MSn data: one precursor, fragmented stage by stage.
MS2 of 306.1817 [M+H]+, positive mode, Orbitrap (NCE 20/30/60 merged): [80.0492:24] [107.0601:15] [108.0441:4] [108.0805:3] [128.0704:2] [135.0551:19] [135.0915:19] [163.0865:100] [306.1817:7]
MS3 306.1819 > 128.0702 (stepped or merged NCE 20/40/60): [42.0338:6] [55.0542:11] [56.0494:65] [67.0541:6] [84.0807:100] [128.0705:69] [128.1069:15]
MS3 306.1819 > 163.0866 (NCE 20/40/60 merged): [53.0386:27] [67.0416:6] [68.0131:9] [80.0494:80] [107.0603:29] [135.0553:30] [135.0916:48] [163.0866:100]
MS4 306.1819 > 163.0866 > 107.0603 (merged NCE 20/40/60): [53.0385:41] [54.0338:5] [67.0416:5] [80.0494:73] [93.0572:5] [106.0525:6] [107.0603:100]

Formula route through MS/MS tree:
C16H24N3O3+ -(C10H14N2O)-> C6H10NO2+
C16H24N3O3+ -(C7H13NO2)-> C9H11N2O+ -(C3H4O)-> C6H7N2+
Formula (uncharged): C16H23N3O3. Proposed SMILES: CCn1cc(C(=O)N2CCCCC2CC(=O)O)c(C2CC2)n1.
